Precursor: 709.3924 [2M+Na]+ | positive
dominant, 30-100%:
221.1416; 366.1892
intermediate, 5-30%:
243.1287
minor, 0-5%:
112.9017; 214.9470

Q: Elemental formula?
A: C18H25N5O2
Q: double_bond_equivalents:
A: 9
Q: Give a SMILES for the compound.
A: COC1CC(c2nc(C3CC3)n[nH]2)N(Cc2noc3c2CCCC3)C1
Q: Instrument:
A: Bruker timsTOF Pro 2
Q: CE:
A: 40 eV
Q: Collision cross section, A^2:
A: 270.6
